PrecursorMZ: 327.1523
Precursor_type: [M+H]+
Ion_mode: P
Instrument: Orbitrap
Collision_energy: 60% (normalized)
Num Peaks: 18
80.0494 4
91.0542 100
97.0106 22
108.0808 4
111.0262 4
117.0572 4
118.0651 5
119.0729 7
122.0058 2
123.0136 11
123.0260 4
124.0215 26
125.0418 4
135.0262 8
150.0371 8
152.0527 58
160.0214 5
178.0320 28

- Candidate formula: C19H22N2OS
- Which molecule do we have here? 4-ETHYL-N-(4-PHENYLBUTAN-2-YL)-4H-THIENO[3,2-B]PYRROLE-5-CARBOXAMIDE
- Compound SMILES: CCn1c(C(=O)NC(C)CCc2ccccc2)cc2sccc21
